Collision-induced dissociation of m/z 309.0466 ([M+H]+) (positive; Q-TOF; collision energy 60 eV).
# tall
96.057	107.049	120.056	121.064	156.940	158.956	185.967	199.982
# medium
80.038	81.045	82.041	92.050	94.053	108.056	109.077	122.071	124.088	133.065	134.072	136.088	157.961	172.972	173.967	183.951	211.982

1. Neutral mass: 308.0385
2. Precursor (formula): C11H14BrN6+
3. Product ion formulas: 199.982 C6H7BrN3+, 185.967 C5H5BrN3+, 156.940 C4H2BrN2+, 120.056 C6H6N3+, 107.049 C5H5N3+
4. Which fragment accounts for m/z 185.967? C5H5BrN3+
5. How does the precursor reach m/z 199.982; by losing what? C5H7N3
6. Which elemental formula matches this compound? C11H13BrN6
7. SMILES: Brc1cnc(N2CCCC(c3nnc[nH]3)C2)nc1
8. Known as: 5-bromo-2-[3-(4H-1,2,4-triazol-3-yl)piperidin-1-yl]pyrimidine
